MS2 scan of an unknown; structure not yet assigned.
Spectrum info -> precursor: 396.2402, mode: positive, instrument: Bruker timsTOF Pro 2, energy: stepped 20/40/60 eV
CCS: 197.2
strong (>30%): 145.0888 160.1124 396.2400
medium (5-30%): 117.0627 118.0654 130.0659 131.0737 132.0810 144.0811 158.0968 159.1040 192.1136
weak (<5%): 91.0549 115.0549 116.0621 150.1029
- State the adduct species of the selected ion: [M+H]+
- Determine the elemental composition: C22H29N5O2
- Structural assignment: CC(=O)NC1CN(C(=O)C2(c3ccc(N(C)C)cc3)CC2)CC1c1nccn1C
